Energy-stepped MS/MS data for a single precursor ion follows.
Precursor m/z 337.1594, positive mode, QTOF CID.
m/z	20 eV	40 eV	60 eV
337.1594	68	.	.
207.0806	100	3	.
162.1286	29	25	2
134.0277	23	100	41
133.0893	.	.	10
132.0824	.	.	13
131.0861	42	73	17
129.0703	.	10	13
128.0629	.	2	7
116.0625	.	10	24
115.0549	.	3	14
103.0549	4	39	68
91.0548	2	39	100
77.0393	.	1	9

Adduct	[M+H]+
Formula	C17H24N2O3S
Smiles	C1CC1(CN(C)C(=O)CCN1CCCS1(=O)=O)c1ccccc1
